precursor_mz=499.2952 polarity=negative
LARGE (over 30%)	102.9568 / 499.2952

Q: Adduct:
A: [M+Cl]-
Q: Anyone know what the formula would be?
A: C27H40N6O
Q: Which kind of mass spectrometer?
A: Orbitrap ID-X
Q: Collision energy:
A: merged NCE 15/20/60
